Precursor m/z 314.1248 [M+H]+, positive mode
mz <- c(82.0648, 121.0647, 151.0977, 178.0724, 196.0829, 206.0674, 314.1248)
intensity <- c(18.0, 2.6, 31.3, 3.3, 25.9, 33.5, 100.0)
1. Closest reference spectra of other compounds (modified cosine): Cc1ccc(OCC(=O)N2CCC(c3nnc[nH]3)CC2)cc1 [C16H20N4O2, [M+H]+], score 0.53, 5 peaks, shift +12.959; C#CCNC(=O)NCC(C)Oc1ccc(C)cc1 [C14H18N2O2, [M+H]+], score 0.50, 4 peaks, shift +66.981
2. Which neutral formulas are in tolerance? C15H15N5O3 (+0.1 ppm), C15H23NO2S2 (+1.6 ppm), C12H19ClF3N3O (+2.1 ppm), C12H16FN5O4 (-3.5 ppm); 18 CHNOPSFCl formulas within 5 ppm
3. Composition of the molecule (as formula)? C15H15N5O3
4. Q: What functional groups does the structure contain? ketone; methoxy; benzene ring; pyrimidine
5. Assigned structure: CCn1nnc2c(=O)n(CC(=O)c3ccc(OC)cc3)cnc21
6. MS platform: Orbitrap ID-X
7. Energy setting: NCE 20
